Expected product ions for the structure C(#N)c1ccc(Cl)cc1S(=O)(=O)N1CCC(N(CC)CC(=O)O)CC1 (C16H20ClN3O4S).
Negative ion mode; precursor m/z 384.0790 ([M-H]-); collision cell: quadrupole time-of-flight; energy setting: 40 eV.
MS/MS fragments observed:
135.9961 = 100
199.9584 = 71
151.0068 = 22
214.9683 = 13
151.9901 = 4
151.9945 = 2
117.0221 = 2
CCS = 176.8
